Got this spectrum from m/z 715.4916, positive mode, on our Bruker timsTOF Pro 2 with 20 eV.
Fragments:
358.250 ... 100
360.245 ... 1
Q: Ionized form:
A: [2M+H]+
Q: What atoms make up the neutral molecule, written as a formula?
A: C21H31N3O2
